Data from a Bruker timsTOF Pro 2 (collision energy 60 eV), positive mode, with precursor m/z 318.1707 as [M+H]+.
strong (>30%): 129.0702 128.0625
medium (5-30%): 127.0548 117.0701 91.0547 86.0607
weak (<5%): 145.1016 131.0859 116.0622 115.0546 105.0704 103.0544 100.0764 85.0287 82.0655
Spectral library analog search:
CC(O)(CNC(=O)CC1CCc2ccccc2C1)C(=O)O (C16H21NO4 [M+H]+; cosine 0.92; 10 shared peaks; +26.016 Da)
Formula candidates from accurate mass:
C11H23N7O2S (+0.1 ppm), C10H25ClFN5O3 (+1.3 ppm), C18H23NO4 (+2.3 ppm); 26 CHNOPSFCl formulas within 10 ppm
Molecular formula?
C18H23NO4
Substructure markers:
91.0547 = benzyl/tropylium
Tentative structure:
O=C(O)CC1CN(C(=O)CC2CCc3ccccc3C2)CCO1
